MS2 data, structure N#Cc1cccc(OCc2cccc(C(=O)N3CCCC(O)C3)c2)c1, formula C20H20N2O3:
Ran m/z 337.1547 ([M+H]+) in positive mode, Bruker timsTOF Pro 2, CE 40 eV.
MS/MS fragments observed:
84.0810 27
89.0388 51
90.0471 283
118.0421 999
201.1160 53
208.0774 39
236.0709 508
